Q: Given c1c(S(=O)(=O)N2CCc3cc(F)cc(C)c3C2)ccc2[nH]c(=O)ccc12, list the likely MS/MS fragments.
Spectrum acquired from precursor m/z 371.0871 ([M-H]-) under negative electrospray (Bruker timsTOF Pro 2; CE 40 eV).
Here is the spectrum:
dominant	143.0376
intermediate	159.0322; 206.9997; 371.0862
minor	114.0351
Collision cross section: 189.2
